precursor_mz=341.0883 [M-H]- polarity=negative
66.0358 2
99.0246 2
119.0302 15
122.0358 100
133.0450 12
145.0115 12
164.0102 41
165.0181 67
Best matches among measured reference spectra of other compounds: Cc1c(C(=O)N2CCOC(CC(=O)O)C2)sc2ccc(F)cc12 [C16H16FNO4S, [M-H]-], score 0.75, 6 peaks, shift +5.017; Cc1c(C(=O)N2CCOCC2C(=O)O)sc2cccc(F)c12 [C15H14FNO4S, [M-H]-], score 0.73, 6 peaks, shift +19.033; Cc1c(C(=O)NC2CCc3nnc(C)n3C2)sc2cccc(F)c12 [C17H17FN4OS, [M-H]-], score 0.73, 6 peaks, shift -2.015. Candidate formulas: C11H23ClN4O2S2 (+1.4 ppm), C17H15FN4OS (+1.5 ppm), C10H19ClF4N2O4 (-4.0 ppm), C13H15FN4O6 (-5.8 ppm), C8H18F4N4O4S (-8.5 ppm); 90 CHNOPSFCl formulas within 10 ppm. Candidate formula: C17H15FN4OS. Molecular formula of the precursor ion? C17H14FN4OS-. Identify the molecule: N-[1-(2-cyanoethyl)-3-methyl-1H-pyrazol-5-yl]-5-fluoro-3-methyl-1-benzothiophene-2-carboxamide. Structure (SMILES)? Cc1cc(NC(=O)c2sc3ccc(F)cc3c2C)n(CCC#N)n1. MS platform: Bruker timsTOF Pro 2. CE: 60 eV. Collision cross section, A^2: 181.0.
